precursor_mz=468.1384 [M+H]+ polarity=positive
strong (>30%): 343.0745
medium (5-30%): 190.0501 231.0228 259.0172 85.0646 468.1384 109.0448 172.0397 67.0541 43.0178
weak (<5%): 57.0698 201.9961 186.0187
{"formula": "C24H22FN3O4S", "fragments": "343.0745 C17H15N2O4S+; 259.0172 C12H7N2O3S+; 85.0646 C5H9O+", "smiles": "O=C(CSc1nc2c(oc3ccccc32)c(=O)n1CC1CCCO1)NCc1ccc(F)cc1", "instrument": "Orbitrap ID-X", "collision_energy": "stepped or merged NCE 15/20/30/60"}
